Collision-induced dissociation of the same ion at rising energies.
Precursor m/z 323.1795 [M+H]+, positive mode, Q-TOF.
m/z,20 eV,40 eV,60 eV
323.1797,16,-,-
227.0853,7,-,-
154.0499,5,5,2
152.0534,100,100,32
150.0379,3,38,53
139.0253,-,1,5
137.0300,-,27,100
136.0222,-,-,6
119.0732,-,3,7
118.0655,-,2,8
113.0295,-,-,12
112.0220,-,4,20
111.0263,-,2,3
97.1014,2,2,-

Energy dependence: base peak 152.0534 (C8H10NS+) at low CE -> 137.0300 (C7H7NS+) at high CE.
{"fragments": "152.0534 C8H10NS+, 150.0379 C8H8NS+, 137.0300 C7H7NS+, 113.0295 C5H7NS+, 112.0220 C5H6NS+", "formula": "C17H26N2O2S", "smiles": "Cc1csc(C(NC(=O)COC2CCCC(C)C2)C2CC2)n1"}
